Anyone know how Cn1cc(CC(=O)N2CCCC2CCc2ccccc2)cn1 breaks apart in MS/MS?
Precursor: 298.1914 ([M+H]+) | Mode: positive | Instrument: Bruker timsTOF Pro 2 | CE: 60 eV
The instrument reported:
# strong
91.0548 95.0609
# medium
115.0546 117.0704 123.0561
# weak
65.0394 68.0500 105.0710
CCS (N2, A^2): 170.4
